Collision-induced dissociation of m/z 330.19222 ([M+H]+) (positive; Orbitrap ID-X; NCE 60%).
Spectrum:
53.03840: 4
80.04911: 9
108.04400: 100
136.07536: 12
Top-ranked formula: C17H23N5O2
2D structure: CCOc1ccc(CN2CCC(NC(=O)c3ccnn3C)C2)cn1
